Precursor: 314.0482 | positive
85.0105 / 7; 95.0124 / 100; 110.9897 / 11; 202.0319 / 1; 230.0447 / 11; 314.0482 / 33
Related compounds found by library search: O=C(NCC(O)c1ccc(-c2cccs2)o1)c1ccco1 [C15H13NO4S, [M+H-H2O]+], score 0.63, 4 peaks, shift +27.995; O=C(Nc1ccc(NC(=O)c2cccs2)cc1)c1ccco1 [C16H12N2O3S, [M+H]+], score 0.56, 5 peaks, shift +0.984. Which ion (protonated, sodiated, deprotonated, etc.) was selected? [M+H]+. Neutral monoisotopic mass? 313.0409. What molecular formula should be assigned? C16H11NO4S. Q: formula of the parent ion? C16H12NO4S+. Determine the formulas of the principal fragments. 230.0447 C12H8NO4+, 110.9897 C5H3OS+, 95.0124 C5H3O2+, 85.0105 C4H5S+. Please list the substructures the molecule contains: ester; amide; benzene ring; furan; thiophene. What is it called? 3-[(2-thienylcarbonyl)amino]phenyl 2-furoate. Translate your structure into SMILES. O=C(Oc1cccc(NC(=O)c2cccs2)c1)c1ccco1. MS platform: Orbitrap ID-X. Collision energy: NCE 20/30/60 merged.
